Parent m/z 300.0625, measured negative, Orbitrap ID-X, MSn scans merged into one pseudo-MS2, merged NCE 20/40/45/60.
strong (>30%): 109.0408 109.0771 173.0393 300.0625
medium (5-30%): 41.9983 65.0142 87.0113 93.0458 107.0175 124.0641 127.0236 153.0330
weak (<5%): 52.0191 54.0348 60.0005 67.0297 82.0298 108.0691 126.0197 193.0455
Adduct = [M-H]-
Formula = C12H13F2N3O2S
Smiles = n1cn(C(C)C)cc1S(=O)(=O)Nc1ccc(F)c(F)c1
Name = N-(3,4-difluorophenyl)-1-(propan-2-yl)-1H-imidazole-4-sulfonamide
